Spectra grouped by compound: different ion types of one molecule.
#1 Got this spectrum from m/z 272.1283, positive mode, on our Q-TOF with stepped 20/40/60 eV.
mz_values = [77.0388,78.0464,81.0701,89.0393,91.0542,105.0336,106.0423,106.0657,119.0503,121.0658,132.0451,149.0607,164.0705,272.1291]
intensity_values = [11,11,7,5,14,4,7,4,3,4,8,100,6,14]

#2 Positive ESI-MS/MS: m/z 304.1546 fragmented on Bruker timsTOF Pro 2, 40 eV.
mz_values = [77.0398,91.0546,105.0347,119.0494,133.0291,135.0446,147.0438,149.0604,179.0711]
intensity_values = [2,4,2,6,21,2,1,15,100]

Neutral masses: 303.1472 from 272.1283 as [M+H-CH3OH]+; 303.1473 from 304.1546 as [M+H]+.
1. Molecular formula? C17H21NO4
2. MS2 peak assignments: from the [M+H]+ precursor, 179.0711 C10H11O3+; 149.0604 C9H9O2+; 133.0291 C8H5O2+; 119.0494 C8H7O+; 91.0546 C7H7+
3. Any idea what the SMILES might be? COC(=O)c1cc(CNC(=O)CC2C=CCC2)ccc1OC
